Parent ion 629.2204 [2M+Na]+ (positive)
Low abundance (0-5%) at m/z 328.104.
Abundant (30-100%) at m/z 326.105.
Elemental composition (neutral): C14H17N5OS. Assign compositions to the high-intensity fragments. 326.105 C14H17N5NaOS+. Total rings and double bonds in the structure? 9. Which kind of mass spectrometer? Bruker timsTOF Pro 2. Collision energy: 20 eV. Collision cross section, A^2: 238.9.
